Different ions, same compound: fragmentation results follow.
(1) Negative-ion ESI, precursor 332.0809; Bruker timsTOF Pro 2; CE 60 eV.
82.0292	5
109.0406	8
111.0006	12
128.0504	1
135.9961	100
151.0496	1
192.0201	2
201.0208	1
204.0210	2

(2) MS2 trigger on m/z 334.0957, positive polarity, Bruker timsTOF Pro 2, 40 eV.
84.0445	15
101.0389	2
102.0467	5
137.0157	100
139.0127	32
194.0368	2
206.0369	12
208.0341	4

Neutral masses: 333.0882 from 332.0809 as [M-H]-, 333.0884 from 334.0957 as [M+H]+.
FORMULA: C16H16ClN3O3
FRAGMENTS: from the [M-H]- precursor, 111.0006 C6H4Cl-; 109.0406 C5H5N2O-; 82.0292 C4H4NO-
NAME: (2R)-N-{[5-(4-chlorophenyl)-4-methyl-1,3-oxazol-2-yl]methyl}-5-oxopyrrolidine-2-carboxamide
SMILES: O=C(NCc1nc(C)c(-c2ccc(Cl)cc2)o1)C1CCC(=O)N1
